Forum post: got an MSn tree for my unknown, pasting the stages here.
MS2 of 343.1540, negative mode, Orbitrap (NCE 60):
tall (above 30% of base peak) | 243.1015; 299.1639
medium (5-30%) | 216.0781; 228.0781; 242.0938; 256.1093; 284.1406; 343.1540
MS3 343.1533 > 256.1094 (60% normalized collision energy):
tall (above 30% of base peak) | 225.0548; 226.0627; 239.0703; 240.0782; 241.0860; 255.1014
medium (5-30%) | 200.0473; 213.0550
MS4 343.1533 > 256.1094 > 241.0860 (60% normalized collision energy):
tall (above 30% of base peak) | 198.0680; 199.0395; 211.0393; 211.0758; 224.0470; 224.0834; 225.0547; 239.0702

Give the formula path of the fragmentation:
C20H23O5- -(C4H7O2)-> C16H16O3- -(CH3)-> C15H13O3-
1. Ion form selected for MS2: [M-H]-
2. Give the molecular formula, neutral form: C20H24O5
3. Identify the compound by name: Galdosol
4. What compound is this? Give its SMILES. CC(C)c1cc2c(c(O)c1O)C13CCCC(C)(C)C1C(OC3=O)C2=O
5. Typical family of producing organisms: Lamiaceae
